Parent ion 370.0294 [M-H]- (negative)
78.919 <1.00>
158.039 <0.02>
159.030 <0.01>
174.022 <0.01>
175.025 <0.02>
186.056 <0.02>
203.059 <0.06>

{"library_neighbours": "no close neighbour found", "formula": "C15H18BrNO5", "groups": "carboxylic acid, amide, methoxy, benzene ring, pyrrolidine, aryl bromide", "smiles": "CCOc1c(Br)cc(C(=O)N2CCCC2C(=O)O)cc1OC", "name": "1-(3-bromo-4-ethoxy-5-methoxybenzoyl)pyrrolidine-2-carboxylic acid", "instrument": "Bruker timsTOF Pro 2", "collision_energy": "60 eV", "ccs": "178.1"}
